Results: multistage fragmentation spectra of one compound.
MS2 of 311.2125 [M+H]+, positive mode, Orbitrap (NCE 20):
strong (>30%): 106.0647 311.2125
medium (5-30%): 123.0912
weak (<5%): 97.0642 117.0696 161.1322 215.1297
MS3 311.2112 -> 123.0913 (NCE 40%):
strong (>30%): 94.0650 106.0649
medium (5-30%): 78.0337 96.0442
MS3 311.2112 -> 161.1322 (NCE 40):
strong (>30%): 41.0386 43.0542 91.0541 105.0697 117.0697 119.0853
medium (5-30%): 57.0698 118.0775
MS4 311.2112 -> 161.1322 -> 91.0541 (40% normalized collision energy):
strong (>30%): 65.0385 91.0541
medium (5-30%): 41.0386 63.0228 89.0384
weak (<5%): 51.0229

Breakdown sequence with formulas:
C20H27N2O+ -(C13H16O)-> C7H11N2+
C20H27N2O+ -(C8H10N2O)-> C12H17+ -(C5H10)-> C7H7+
Which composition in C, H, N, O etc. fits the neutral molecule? C20H26N2O. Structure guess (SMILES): CC(C)Cc1ccc(C(C)C(=O)NCCc2ccccn2)cc1.
